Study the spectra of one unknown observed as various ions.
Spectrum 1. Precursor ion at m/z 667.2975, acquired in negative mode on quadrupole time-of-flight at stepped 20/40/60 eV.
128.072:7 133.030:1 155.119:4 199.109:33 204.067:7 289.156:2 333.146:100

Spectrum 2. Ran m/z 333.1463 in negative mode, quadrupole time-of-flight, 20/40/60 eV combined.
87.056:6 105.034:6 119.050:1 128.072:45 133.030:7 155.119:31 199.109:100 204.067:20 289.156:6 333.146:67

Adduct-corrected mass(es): 334.1524 from 667.2975 as [2M-H]-, 334.1536 from 333.1463 as [M-H]-.
{"formula": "C17H22N2O5", "fragments": "from the [M-H]- precursor, 204.067 C11H10NO3-, 199.109 C9H15N2O3-, 155.119 C8H15N2O-, 133.030 C8H5O2-, 128.072 C6H10NO2-", "smiles": "CN(CC(=O)N1CCCC(C(=O)O)C1)C(=O)Cc1ccc(O)cc1", "name": "1-{2-[2-(4-hydroxyphenyl)-N-methylacetamido]acetyl}piperidine-3-carboxylic acid"}
